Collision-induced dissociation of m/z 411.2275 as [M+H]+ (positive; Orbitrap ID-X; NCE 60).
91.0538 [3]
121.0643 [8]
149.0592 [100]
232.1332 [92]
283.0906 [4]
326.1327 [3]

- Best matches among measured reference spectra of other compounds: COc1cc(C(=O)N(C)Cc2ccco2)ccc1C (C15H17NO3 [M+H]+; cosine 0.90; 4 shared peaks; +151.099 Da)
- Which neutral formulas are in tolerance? C24H30N2O4 (-0.8 ppm), C15H32FN6O4P (-1.1 ppm), C23H33F2O2P (+3.9 ppm), C20H37F2O2PS (-4.3 ppm), C22H35O5P (-4.8 ppm); 40 CHNOPSFCl formulas within 5 ppm
- Neutral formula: C24H30N2O4
- Assign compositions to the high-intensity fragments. 232.1332 C14H18NO2+, 149.0592 C9H9O2+, 121.0643 C8H9O+
- Suggested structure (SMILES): COc1ccc(C(=O)N2CCCC2COc2ccc(C(=O)NC(C)C)cc2)c(C)c1
- Proposed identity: 4-{[1-(4-METHOXY-2-METHYLBENZOYL)PYRROLIDIN-2-YL]METHOXY}-N-(PROPAN-2-YL)BENZAMIDE
